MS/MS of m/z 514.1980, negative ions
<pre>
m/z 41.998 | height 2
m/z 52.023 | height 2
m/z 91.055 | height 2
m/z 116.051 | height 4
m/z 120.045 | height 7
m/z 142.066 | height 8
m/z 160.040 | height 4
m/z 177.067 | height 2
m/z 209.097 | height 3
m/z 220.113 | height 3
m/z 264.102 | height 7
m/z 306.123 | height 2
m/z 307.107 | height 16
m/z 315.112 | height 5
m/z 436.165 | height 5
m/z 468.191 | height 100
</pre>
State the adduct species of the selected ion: [M+HCOO]-
Mass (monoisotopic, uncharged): 469.2002
Neutral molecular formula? C28H27N3O4
Please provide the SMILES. COC(=O)C(Cc1ccccc1)NC(=O)C(Cc1c[nH]c2ccccc12)NC(=O)c1ccccc1
MS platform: Orbitrap ID-X
CE: merged NCE 15/20/60
